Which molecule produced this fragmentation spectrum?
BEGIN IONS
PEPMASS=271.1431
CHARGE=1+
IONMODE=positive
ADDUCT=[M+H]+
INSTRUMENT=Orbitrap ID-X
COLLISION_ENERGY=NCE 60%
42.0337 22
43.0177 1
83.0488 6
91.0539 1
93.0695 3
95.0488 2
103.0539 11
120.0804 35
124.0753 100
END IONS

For [M+H]+ the neutral molecule weighs 271.1431 - 1.0073 = 270.1358.
10 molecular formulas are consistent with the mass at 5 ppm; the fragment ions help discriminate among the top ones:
C11H19ClN6 -0.6 ppm, 40%
C9H15FN8O +2.0 ppm, 100%
C16H18N2O2 -3.7 ppm, 100%
C7H20FN6O2P -4.1 ppm, 42%
Candidate C16H18N2O2 preferred (-3.7 ppm, RDBE 9); candidates such as C9H15FN8O achieve the same coverage only with more heteroatom kinds.
Fragment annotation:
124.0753 C7H10NO+, loss of C9H9NO
120.0804 C8H10N+, loss of C8H9NO2; phenylalanine immonium
103.0539 C8H7+, loss of C8H12N2O2
83.0488 C5H7O+, loss of C11H12N2O
42.0337 C2H4N+, loss of C14H15NO2
Interpreted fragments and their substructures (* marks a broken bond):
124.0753 *C(c1ccc(C)o1)N(*)C
120.0804 *NC(*)Cc1ccccc1
103.0539 *C(*)Cc1ccccc1
83.0488 *c1ccc(C)o1
Spectrum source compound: Cc1ccc(C2NC(Cc3ccccc3)C(=O)N2C)o1, C16H18N2O2.
